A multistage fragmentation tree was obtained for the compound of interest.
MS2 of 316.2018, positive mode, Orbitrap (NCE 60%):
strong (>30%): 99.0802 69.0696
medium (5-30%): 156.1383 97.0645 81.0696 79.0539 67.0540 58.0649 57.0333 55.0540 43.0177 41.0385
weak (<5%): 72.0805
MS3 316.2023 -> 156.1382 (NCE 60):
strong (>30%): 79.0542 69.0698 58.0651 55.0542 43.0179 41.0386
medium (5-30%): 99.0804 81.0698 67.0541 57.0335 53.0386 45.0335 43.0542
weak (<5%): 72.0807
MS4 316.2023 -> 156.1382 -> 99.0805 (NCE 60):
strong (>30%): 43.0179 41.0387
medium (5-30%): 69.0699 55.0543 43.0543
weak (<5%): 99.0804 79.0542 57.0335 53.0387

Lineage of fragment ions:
C18H26N3O2+ -(C9H8N2O)-> C9H18NO+ -(C3H7N)-> C6H11O+
Adduct	[M+H]+
Formula	C18H25N3O2
Smiles	Cc1cccc(-c2nnc(C(C)N(C)CC3CCOCC3)o2)c1
Name	methyl({1-[5-(3-methylphenyl)-1,3,4-oxadiazol-2-yl]ethyl})[(oxan-4-yl)methyl]amine
